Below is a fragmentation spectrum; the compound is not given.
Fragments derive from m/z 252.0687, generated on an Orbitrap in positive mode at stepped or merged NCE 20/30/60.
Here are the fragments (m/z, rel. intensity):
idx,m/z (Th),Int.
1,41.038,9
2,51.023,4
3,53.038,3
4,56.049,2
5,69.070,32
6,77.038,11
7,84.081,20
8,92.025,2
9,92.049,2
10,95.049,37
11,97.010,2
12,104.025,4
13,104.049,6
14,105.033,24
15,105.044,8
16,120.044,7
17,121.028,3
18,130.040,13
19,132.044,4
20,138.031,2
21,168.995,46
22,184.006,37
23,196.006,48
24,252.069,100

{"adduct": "[M+H-H2O]+", "formula": "C12H15NO4S", "smiles": "O=C(O)c1ccccc1S(=O)(=O)N1CCCCC1"}
